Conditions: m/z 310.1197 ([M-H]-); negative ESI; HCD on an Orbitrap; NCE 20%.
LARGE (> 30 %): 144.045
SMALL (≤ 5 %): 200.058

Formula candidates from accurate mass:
C17H17N3O3 (0.0 ppm), C13H21F3NO2P (+2.5 ppm), C10H23ClN5O2P (-2.6 ppm), C11H23Cl2N5O (-3.2 ppm), C12H17F4N3O2 (+4.1 ppm); 18 CHNOPSFCl formulas within 5 ppm
Write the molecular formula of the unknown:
C17H17N3O3
Detected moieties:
amide, benzene ring
Any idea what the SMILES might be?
Cc1noc(C)c1CC(=O)NCc1cc(-c2ccccc2)on1
